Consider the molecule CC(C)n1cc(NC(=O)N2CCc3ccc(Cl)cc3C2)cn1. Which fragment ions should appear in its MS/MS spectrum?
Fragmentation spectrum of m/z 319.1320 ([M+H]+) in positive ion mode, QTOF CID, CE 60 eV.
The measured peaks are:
82.0404 / 13
110.0356 / 100
115.0547 / 10
116.0625 / 12
140.0497 / 8
141.0577 / 11
159.0682 / 9
176.0268 / 13
